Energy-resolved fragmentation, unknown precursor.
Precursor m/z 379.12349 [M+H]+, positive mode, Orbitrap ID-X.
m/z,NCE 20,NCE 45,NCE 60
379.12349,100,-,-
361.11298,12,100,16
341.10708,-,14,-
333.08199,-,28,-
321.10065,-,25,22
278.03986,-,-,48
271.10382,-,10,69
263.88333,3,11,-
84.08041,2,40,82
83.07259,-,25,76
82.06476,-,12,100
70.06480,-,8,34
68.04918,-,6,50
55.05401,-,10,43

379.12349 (C17H17F6N2O+) is most intense at low collision energy but is overtaken by 82.06476 (C5H8N+) at high collision energy.
Molecular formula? C17H16F6N2O. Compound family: Organoheterocyclic compounds > Quinolines and derivatives > 4-quinolinemethanols. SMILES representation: OC(c1cc(C(F)(F)F)nc2c(C(F)(F)F)cccc12)C1CCCCN1. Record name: mefloquine.
